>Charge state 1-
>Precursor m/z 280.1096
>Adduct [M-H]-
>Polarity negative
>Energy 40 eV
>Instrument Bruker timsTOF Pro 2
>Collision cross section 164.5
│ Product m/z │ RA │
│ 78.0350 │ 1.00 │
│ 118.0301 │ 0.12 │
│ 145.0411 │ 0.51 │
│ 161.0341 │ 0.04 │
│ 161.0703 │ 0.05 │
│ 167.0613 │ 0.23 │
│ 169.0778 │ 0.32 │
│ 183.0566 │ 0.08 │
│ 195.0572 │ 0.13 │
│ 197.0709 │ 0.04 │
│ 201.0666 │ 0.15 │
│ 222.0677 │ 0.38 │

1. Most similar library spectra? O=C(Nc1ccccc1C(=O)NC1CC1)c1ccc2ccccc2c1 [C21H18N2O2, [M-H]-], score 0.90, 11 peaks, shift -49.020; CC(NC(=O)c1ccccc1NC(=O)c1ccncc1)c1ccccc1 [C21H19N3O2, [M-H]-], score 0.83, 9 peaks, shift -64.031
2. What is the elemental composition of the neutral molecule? C16H15N3O2
3. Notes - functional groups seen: amide, benzene ring, pyridine
4. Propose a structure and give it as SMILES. O=C(Nc1ccccc1C(=O)NC1CC1)c1ccncc1
